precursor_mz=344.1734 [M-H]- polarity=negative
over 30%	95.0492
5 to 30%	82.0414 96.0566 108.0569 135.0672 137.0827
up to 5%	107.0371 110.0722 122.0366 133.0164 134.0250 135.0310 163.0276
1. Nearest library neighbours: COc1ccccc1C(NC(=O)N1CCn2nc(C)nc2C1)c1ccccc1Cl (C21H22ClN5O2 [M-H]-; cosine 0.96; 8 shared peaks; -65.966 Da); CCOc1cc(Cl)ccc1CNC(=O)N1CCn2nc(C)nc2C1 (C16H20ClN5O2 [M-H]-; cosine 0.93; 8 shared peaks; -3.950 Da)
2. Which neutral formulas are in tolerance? C17H23N5O3 (+1.7 ppm), C10H28FN7OS2 (+7.5 ppm), C15H22F3N5O (+8.8 ppm), C14H24F5N3O (-9.5 ppm); 37 CHNOPSFCl formulas within 10 ppm
3. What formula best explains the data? C17H23N5O3
4. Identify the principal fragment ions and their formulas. 96.0566 C4H6N3-, 95.0492 C6H7O-, 82.0414 C3H4N3-
5. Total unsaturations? 9
6. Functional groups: methoxy, urea, benzene ring
7. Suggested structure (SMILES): n1c(C)nc2n1CCN(C(=O)NCc1ccc(OC)c(OCC)c1)C2
8. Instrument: Bruker timsTOF Pro 2
9. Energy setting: 60 eV
10. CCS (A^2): 189.1
